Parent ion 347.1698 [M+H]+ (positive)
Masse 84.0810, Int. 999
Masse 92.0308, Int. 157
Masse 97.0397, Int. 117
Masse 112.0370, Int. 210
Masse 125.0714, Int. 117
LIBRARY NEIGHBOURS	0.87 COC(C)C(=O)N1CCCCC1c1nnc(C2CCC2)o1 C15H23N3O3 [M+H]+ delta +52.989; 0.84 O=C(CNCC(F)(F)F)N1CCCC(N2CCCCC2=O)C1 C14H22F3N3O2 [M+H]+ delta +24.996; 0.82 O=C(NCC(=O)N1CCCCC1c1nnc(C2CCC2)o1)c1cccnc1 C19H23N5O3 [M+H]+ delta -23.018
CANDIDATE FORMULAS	C17H25ClF2N2O (+0.5 ppm), C8H21F3N10S (+0.5 ppm), C15H21F3N4O2 (+2.5 ppm), C13H26N6OS2 (+4.5 ppm), C10H24F2N6O3S (+7.7 ppm); 57 CHNOPSFCl formulas within 10 ppm
FORMULA	C15H21F3N4O2
FRAGMENTS	125.0714 C6H9N2O+, 112.0370 C3H5F3N+, 97.0397 C4H5N2O+, 92.0308 C3H4F2N+, 84.0810 C5H10N+
RDBE	6
SMILES	FC(F)(F)CNCC(=O)N1CCCCC1c1nnc(C2CCC2)o1
INSTRUMENT	Bruker timsTOF Pro 2
COLLISION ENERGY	60 eV
CCS	179.4
